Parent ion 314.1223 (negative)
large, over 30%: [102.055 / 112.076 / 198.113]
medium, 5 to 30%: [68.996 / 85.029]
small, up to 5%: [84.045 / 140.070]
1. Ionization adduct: [M+HCOO]-
2. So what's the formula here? C11H18F3NO3
3. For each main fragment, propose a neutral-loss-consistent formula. 198.113 C10H16NO3-, 112.076 C6H10NO-, 102.055 C4H8NO2-, 85.029 C4H5O2-, 68.996 CF3-
4. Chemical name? 2-hydroxy-1-[4-hydroxy-4-(trifluoromethyl)azepan-1-yl]-2-methylpropan-1-one
5. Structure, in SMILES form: CC(C)(O)C(=O)N1CCCC(O)(C(F)(F)F)CC1
6. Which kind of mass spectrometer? Bruker timsTOF Pro 2
7. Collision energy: 40 eV
8. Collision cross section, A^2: 169.4
